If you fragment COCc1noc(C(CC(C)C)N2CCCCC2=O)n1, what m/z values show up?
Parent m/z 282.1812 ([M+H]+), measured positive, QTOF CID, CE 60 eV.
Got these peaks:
INTENSE, > 30 %: [84.0813 98.0972]
MODERATE, 5–30 %: [82.0654 96.0814 97.0887 100.0762 112.0759 126.0922 140.1445]
FAINT, ≤ 5 %: [80.0497 81.0703 83.0735]
